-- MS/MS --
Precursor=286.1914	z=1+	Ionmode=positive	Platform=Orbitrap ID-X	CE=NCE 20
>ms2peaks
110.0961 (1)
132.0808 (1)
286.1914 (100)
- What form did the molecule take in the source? [M+H]+
- What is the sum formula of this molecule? C17H23N3O
- Deduce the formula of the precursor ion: C17H24N3O+
- What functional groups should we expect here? amide; tertiary amine; aniline nitrogen; benzene ring; piperidine
- Candidate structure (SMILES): O=C(NC1CN2CCC1CC2)C1CCNc2ccccc21
